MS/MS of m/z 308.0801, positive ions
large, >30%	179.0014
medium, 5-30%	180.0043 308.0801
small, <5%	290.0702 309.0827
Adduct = [M+H]+
Candidate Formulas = C14H14ClN3O3 (+1.5 ppm), C12H18FNO3S2 (+5.2 ppm), C9H16F3NO5S (+8.8 ppm); 60 CHNOPSFCl formulas within 10 ppm
Formula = C14H14ClN3O3
Smiles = O=C(O)C1CCCN(C(=O)c2cnn3cccc(Cl)c23)C1
Instrument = Bruker timsTOF Pro 2
Collision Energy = 20 eV
Ccs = 162.4
